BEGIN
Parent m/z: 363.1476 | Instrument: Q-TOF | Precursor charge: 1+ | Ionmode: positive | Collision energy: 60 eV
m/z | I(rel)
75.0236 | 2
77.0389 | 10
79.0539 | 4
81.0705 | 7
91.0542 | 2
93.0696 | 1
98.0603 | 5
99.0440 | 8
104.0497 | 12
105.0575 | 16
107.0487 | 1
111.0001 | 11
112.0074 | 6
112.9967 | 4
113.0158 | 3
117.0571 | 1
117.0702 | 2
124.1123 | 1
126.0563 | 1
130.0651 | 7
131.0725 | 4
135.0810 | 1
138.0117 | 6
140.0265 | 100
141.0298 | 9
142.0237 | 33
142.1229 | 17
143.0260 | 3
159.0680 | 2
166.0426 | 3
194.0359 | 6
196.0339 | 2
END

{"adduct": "[M+H]+", "formula": "C19H23ClN2O3", "smiles": "O=C1CC(C(=O)N2CCOC3CCCCC32)CN1c1ccc(Cl)cc1", "name": "1-(4-chlorophenyl)-4-(octahydro-2H-1,4-benzoxazine-4-carbonyl)pyrrolidin-2-one"}
